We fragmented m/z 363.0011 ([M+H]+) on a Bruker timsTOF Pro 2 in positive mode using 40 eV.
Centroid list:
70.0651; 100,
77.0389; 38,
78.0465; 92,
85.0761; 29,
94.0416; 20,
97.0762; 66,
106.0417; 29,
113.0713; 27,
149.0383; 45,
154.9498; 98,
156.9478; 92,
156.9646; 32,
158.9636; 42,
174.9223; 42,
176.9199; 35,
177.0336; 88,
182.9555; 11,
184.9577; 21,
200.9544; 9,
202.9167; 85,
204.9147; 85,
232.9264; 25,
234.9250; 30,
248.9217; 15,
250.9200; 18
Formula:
C12H15BrN2O4S
Report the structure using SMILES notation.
COc1ccc(Br)cc1S(=O)(=O)NC1CCCNC1=O
